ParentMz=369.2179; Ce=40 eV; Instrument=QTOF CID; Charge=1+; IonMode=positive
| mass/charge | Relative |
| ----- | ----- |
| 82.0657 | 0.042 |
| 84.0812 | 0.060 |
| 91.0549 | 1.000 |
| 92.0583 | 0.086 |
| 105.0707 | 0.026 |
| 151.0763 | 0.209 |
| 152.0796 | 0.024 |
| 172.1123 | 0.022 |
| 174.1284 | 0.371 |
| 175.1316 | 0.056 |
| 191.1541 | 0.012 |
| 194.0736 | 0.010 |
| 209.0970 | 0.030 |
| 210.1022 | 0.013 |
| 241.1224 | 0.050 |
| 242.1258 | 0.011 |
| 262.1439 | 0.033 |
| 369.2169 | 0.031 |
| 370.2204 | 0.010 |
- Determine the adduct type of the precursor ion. [M+H]+
- Composition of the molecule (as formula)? C22H28N2O3
- Give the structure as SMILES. COc1ccc(CC(=O)NC2CCN(Cc3ccccc3)CC2)cc1OC
